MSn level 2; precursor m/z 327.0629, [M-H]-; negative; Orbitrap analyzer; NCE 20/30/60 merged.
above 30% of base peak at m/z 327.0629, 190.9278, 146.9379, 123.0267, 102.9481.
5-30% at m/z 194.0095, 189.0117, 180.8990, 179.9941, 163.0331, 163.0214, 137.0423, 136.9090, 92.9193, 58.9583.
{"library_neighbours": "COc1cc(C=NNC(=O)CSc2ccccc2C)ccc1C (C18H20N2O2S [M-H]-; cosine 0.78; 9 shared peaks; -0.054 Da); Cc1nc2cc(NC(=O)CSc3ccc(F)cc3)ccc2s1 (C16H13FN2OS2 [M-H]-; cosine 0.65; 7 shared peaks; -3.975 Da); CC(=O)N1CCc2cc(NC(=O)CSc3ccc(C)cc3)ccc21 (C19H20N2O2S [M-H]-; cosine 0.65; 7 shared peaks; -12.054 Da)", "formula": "C17H16N2OS2", "groups": "amide, thioether, benzene ring, thiazole", "smiles": "Cc1ccc(SCC(=O)Nc2ccc3nc(C)sc3c2)cc1"}
